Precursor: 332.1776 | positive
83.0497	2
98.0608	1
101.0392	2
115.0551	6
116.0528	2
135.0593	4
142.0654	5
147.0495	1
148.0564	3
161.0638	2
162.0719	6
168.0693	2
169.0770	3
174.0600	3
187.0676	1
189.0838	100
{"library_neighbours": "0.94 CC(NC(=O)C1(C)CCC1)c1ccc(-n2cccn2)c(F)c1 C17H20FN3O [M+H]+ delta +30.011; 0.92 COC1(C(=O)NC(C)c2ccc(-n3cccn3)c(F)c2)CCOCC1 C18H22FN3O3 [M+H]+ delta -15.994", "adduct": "[M+H]+", "neutral_mass": "331.1696", "candidate_formulas": "C13H25F4N3S (-0.6 ppm), C10H24ClF2N7O (+1.3 ppm), C18H22FN3O2 (+2.2 ppm), C13H23ClFN7 (+4.8 ppm), C16H21F4N3 (+9.6 ppm); 36 CHNOPSFCl formulas within 10 ppm", "formula": "C18H22FN3O2", "fragments": "189.0838 C11H10FN2+; 148.0564 C9H7FN+", "groups": "amide, benzene ring, pyrazole, aryl fluoride", "smiles": "CCOCC1(C(=O)NC(C)c2ccc(-n3cccn3)c(F)c2)CC1", "name": "1-(ethoxymethyl)-N-[(1S)-1-[3-fluoro-4-(1H-pyrazol-1-yl)phenyl]ethyl]cyclopropane-1-carboxamide", "instrument": "Bruker timsTOF Pro 2", "collision_energy": "20/40/60 eV combined", "ccs": "185.4"}
